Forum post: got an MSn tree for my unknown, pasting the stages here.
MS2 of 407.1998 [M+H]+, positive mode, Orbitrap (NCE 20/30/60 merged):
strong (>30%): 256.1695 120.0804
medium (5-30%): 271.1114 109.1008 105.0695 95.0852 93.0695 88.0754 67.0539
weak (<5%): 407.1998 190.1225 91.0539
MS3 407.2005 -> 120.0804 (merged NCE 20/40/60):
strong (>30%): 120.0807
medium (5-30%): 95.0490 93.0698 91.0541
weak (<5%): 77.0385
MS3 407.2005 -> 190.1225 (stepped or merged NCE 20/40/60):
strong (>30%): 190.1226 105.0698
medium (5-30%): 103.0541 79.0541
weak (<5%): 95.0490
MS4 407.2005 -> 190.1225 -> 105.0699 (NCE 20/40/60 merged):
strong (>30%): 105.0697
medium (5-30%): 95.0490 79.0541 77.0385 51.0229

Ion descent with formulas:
C21H31N2O4S+ -(C13H21NO4S)-> C8H10N+
C21H31N2O4S+ -(C9H15NO3S)-> C12H16NO+ -(C4H7NO)-> C8H9+
{"formula": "C21H30N2O4S", "smiles": "C1COCCN1S(=O)(=O)Cc1ccccc1CNC(=O)CC1CC2CCC1C2"}
